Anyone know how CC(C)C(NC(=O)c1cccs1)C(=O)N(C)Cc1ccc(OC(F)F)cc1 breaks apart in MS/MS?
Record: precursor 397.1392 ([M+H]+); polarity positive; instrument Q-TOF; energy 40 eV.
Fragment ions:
107.050 / 204
110.991 / 1000
157.047 / 965 [C8H7F2O+]
182.064 / 403
188.089 / 49 [C9H12F2NO+]
CCS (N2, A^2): 194.4
